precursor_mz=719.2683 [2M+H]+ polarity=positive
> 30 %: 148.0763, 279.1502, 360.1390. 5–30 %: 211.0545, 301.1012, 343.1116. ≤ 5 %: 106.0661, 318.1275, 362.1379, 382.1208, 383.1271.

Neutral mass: 359.1304
Predicted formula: C18H21N3O3S
Output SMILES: CC(=O)Nc1cccc(CN2CCCc3ccc(S(N)(=O)=O)cc32)c1
MS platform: Bruker timsTOF Pro 2
Collision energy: stepped 20/40/60 eV
CCS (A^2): 246.8
